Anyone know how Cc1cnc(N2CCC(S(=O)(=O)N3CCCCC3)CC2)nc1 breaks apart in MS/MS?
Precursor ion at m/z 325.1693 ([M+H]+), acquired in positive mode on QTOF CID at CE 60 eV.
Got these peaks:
93.045 45 C5H5N2+
95.061 11 C5H7N2+
110.072 5 C5H8N3+
120.056 7 C6H6N3+
121.076 5 C7H9N2+
122.072 100 C6H8N3+
134.072 17 C7H8N3+
136.087 17 C7H10N3+
147.080 6
148.087 74 C8H10N3+
162.103 8 C9H12N3+
176.119 8 C10H14N3+
Ion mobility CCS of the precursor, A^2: 174.6
